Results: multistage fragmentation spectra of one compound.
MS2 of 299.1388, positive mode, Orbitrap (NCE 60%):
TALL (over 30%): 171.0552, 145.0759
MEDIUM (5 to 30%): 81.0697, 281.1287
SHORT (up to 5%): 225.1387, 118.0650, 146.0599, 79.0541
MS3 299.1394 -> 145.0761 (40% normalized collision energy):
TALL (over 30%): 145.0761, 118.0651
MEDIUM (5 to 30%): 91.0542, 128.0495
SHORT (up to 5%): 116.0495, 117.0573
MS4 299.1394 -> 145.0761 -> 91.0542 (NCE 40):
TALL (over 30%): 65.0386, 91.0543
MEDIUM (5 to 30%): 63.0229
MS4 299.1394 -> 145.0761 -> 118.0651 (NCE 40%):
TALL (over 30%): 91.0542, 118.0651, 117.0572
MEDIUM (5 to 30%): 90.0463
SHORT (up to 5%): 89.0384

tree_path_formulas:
C17H19N2O3+ -(C8H10O3)-> C9H9N2+ -(C2H2N2)-> C7H7+
C17H19N2O3+ -(C8H10O3)-> C9H9N2+ -(CHN)-> C8H8N+
Question: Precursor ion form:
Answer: [M+H]+
Question: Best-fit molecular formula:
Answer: C17H18N2O3
Question: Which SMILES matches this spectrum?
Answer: n1cc(NC(=O)C2CCCCC2C(=O)O)cc2ccccc12
